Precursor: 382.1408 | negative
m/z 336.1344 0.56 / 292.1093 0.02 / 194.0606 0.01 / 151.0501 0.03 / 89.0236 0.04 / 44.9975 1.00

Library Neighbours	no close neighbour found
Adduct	[M+HCOO]-
Formula	C19H19N3O3
Rdbe	12
Smiles	Cc1ccc(-c2nc(CCNC(=O)c3ccc(=O)n(C)c3)co2)cc1
Instrument	Orbitrap ID-X
Collision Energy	NCE 20
